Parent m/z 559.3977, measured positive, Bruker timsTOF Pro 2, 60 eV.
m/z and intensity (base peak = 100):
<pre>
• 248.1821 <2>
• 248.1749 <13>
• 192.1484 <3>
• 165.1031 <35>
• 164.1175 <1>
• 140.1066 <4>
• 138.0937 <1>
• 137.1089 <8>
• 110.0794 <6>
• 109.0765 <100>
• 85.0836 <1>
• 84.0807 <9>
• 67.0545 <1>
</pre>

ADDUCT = [2M+H]+
FORMULA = C15H25N3O2
RDBE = 5
SMILES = COC1(CNC(=O)C(C)Cc2c(C)n[nH]c2C)CCC1
